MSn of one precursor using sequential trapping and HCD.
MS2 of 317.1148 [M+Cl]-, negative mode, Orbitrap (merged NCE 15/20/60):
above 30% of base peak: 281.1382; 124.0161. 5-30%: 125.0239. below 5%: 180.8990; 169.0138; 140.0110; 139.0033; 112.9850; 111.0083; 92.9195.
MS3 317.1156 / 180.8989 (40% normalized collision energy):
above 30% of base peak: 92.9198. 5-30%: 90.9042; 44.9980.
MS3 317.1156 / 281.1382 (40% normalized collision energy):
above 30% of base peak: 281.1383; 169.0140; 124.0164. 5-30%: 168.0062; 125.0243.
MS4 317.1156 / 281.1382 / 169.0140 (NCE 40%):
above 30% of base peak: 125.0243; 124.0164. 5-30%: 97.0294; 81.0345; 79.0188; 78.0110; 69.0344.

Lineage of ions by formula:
C15H22ClO5-, minus ClH gives C15H21O5-, minus C8H16 gives C7H5O5-
Question: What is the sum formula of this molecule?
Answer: C15H22O5
Question: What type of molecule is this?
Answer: Benzenoids > Benzene and substituted derivatives > Benzoic acids and derivatives
Question: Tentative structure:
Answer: CCCCCCCCOC(=O)c1cc(O)c(O)c(O)c1
Question: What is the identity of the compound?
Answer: Octyl gallate
